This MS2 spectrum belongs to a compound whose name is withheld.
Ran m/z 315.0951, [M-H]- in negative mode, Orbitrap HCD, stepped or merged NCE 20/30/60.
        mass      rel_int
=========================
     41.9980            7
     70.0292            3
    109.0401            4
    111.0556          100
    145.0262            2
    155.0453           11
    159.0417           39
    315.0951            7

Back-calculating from [M-H]-, 315.0951 + 1.0073 yields a neutral mass of 316.1024 Da.
32 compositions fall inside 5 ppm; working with C14H15F3N2O3 (-3.5 ppm; RDBE 7).
The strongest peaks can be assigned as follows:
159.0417 C8H6F3-, loss of C6H8N2O3
155.0453 C6H7N2O3-, loss of C8H7F3
111.0556 C5H7N2O-, loss of C9H7F3O2
109.0401 C5H5N2O-, loss of C9H9F3O2
41.9980 CNO-, loss of C13H14F3NO2; cyanate
Conclusion: {3-oxo-1-[2-(trifluoromethyl)benzyl]piperazin-2-yl}acetic acid, C14H15F3N2O3, O=C(O)CC1C(=O)NCCN1Cc1ccccc1C(F)(F)F.
A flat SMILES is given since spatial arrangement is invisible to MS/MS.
